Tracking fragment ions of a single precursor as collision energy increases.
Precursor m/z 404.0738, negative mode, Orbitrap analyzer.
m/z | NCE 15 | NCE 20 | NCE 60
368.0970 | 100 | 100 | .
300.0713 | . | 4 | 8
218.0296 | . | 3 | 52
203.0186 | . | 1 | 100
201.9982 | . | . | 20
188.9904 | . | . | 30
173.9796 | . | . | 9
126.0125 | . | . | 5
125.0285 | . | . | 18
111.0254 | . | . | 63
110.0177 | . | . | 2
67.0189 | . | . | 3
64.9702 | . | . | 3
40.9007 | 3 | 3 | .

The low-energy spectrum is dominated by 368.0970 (C17H19FNO5S-), the high-energy spectrum by 203.0186 (C8H8FO3S-).
Question: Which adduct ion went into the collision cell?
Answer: [M+Cl]-
Question: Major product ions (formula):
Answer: 368.0970 C17H19FNO5S-; 218.0296 C8H9FNO3S-; 203.0186 C8H8FO3S-; 201.9982 C7H5FNO3S-; 111.0254 C6H4FO-
Question: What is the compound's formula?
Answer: C17H20FNO5S
Question: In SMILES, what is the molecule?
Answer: O=S(=O)(NCC(O)(c1ccco1)C1CC1)c1ccc(OCC)c(F)c1
